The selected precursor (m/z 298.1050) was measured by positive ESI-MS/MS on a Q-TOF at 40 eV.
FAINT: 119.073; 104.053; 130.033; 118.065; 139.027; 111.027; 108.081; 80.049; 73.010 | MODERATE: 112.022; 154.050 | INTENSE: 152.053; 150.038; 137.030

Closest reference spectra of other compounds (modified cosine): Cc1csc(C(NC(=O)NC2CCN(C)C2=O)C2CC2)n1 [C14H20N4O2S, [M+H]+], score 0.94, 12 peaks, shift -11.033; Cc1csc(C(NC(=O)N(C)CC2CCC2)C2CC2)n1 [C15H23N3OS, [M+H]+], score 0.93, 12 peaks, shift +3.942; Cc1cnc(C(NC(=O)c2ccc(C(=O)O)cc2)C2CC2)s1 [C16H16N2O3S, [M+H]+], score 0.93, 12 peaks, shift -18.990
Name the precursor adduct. [M+H]+
Give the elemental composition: C13H19N3OS2
Key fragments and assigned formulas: 152.053 C8H10NS+, 150.038 C8H8NS+, 137.030 C7H7NS+
Which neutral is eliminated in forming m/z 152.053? C5H10N2OS
Please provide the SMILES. Cc1csc(C(NC(=O)N2CCSCC2)C2CC2)n1
